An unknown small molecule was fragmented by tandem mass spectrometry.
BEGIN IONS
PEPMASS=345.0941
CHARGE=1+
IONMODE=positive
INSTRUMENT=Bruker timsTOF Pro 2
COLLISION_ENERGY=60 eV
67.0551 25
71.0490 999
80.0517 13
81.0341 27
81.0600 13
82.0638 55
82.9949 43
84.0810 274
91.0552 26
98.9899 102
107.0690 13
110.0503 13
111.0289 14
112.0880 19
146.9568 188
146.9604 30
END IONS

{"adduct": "[M+H]+", "formula": "C14H20N2O4S2", "name": "N-[1-(oxolane-2-carbonyl)piperidin-4-yl]thiophene-2-sulfonamide", "smiles": "N(C1CCN(C(=O)C2CCCO2)CC1)S(=O)(=O)c1cccs1"}
